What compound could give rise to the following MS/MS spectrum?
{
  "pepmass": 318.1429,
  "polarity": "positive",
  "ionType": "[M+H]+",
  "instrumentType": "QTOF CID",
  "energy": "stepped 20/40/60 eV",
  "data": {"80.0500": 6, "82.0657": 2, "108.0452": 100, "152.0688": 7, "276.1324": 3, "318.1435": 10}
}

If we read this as [M+H]+, the neutral should be 318.1429 - 1.0073 = 317.1356 Da.
formula_candidates=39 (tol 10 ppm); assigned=C14H18F3N3O2; error=+1.6 ppm; rdbe=6
Main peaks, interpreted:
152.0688 C6H9F3N+, loss of C8H10N2O2
80.0500 C5H6N+, loss of C9H13F3N2O2
Bond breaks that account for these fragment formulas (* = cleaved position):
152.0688 *C1CCC(C(F)(F)F)N(*)C1
80.0500 *c1[nH]ccc1C
Formula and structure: C14H18F3N3O2; CC(=O)N1CC(NC(=O)c2[nH]ccc2C)CCC1C(F)(F)F
